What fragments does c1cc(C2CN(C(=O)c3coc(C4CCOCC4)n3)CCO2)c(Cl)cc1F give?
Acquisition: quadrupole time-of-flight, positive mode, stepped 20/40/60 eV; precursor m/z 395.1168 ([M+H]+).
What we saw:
94.066: 0.12, 96.081: 0.06 [C6H10N+], 106.066: 0.09 [C7H8N+], 122.060: 0.10 [C7H8NO+], 124.076: 0.07 [C7H10NO+], 134.057: 0.13, 143.006: 0.08 [C7H5ClF+], 146.053: 0.07 [C10H7F+], 148.056: 0.12 [C9H7FN+], 150.055: 0.16 [C8H8NO2+], 152.071: 0.13 [C8H10NO2+], 162.065: 0.16, 163.079: 0.07 [C10H10FN+], 169.022: 0.05 [C9H7ClF+], 179.082: 0.05 [C9H11N2O2+], 180.066: 0.49 [C9H10NO3+], 198.048: 0.35 [C10H10ClFN+], 223.108: 1.00 [C11H15N2O3+], 224.101: 0.26, 395.117: 0.90 [C19H21ClFN2O4+]
